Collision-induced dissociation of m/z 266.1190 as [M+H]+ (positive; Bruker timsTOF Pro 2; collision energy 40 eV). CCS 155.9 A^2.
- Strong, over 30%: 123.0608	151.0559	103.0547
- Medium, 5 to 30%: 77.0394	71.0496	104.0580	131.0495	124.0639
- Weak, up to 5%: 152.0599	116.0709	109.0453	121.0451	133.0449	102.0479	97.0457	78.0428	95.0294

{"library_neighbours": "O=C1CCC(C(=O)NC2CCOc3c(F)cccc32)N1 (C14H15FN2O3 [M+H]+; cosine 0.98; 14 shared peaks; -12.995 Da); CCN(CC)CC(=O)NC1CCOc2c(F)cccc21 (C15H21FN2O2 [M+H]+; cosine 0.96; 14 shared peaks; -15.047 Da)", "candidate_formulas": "C14H16FNO3 (+1.1 ppm), C9H17ClFN5O (+4.4 ppm), C12H13F2N5 (-8.2 ppm); 17 CHNOPSFCl formulas within 10 ppm", "formula": "C14H16FNO3", "fragments": "151.0559 C9H8FO+; 131.0495 C9H7O+; 123.0608 C8H8F+; 116.0709 C5H10NO2+; 103.0547 C8H7+; 71.0496 C4H7O+", "diagnostic_ions": "109.0453 = fluorobenzyl", "rdbe": "7", "groups": "amide; benzene ring; aryl fluoride", "smiles": "O=C(NC1CCOc2c(F)cccc21)C1CCCO1"}
